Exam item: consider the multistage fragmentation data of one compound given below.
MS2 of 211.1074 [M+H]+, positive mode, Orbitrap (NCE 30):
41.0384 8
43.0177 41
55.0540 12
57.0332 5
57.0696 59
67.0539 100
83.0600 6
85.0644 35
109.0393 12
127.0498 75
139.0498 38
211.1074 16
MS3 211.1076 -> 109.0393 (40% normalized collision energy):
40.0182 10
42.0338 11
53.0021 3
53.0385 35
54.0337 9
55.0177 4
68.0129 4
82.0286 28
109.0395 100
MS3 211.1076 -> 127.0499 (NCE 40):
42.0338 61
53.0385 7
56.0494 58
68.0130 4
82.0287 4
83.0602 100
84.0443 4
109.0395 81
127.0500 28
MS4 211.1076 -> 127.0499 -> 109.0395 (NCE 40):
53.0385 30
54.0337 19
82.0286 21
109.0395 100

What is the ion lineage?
C10H15N2O3+ -(C5H10O2)-> C5H5N2O+
C10H15N2O3+ -(C5H8O)-> C5H7N2O2+ -(H2O)-> C5H5N2O+
{"formula": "C10H14N2O3", "name": "3-methyl-1-(oxan-4-yl)-1H-pyrazole-4-carboxylic acid", "smiles": "Cc1nn(C2CCOCC2)cc1C(=O)O"}
